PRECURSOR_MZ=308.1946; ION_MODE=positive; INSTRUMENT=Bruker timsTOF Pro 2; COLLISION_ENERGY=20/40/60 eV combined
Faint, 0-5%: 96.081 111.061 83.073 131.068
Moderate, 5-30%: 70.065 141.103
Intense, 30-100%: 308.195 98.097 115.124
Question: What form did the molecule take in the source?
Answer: [M+H]+
Question: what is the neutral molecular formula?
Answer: C14H24F3N3O
Question: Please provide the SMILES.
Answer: CN1CCC(NC(=O)NC(C2CCCC2)C(F)(F)F)CC1
